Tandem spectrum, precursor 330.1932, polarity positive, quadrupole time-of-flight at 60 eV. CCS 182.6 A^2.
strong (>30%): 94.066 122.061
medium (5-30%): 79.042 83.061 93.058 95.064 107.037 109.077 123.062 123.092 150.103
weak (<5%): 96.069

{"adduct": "[M+H]+", "formula": "C17H23N5O2", "name": "2-ethyl-N-[(2R,3R)-1-methyl-2-(1-methyl-1H-imidazol-2-yl)-6-oxopiperidin-3-yl]-1H-pyrrole-3-carboxamide", "smiles": "n1(C)ccnc1C1C(NC(=O)c2cc[nH]c2CC)CCC(=O)N1C"}
